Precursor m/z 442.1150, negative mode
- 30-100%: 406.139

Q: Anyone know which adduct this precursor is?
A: [M+Cl]-
Q: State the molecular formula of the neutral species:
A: C20H20F3N3O3
Q: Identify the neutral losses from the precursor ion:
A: ClH (hydrogen chloride) to 406.139
Q: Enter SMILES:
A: CC(C)Oc1cncc(C(=O)N2CCNC(=O)C2c2ccc(C(F)(F)F)cc2)c1
Q: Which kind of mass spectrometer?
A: Orbitrap ID-X
Q: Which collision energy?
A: NCE 20%
